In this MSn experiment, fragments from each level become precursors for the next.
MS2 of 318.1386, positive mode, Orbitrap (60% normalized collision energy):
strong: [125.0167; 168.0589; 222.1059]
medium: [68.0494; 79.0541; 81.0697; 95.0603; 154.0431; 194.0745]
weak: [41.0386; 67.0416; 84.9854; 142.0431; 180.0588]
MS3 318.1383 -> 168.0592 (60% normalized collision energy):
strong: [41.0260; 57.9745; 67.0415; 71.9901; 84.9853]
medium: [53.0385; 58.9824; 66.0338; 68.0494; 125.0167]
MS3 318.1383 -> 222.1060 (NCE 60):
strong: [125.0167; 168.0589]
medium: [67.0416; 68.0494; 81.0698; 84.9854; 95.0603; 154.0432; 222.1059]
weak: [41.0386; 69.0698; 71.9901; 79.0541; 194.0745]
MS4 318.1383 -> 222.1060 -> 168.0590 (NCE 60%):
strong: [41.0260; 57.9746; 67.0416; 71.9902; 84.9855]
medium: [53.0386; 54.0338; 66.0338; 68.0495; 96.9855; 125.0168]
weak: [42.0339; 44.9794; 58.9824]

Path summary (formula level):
C15H20N5OS+ -(C8H10N2O)-> C7H10N3S+
C15H20N5OS+ -(C4H4N2O)-> C11H16N3S+ -(C4H6)-> C7H10N3S+
By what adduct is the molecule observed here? [M+H]+
What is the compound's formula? C15H19N5OS
Putative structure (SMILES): c1cnc(OCC2CCCN(c3nnc(C4CC4)s3)C2)nc1
